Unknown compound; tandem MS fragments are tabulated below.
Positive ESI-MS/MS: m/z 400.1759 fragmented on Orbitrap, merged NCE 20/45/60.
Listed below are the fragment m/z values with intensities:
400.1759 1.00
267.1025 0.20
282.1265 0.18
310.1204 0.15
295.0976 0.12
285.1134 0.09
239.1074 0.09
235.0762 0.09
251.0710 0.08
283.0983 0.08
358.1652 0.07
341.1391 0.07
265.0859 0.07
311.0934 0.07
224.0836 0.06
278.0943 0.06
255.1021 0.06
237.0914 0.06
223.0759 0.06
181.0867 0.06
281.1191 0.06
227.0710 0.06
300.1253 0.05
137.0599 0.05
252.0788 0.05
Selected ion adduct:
[M+H]+
Best-fit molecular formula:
C22H25NO6
Pathway/superclass/class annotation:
Alkaloids > Tyrosine alkaloids
Which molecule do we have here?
colchicine
Structure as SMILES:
COc1cc2c(c(OC)c1OC)-c1ccc(OC)c(=O)cc1C(NC(C)=O)CC2
